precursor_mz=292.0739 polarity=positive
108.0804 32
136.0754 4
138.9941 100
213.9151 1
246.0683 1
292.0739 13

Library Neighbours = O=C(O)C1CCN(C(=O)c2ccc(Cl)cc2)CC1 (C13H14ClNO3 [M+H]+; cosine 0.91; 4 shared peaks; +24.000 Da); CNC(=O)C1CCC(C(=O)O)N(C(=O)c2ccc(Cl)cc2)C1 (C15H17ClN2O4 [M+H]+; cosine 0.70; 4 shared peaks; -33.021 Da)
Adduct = [M+H]+
Candidate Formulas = C7H16Cl2FN5O2 (+0.4 ppm), C15H14ClNO3 (+1.4 ppm), C11H15FNO5P (-1.9 ppm), C9H15ClN5O2P (+4.9 ppm); 24 CHNOPSFCl formulas within 5 ppm
Formula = C15H14ClNO3
Smiles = Cc1cc(CC(=O)O)n(C)c1C(=O)c1ccc(Cl)cc1
Name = zomepirac
Instrument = Orbitrap ID-X
Collision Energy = NCE 15%
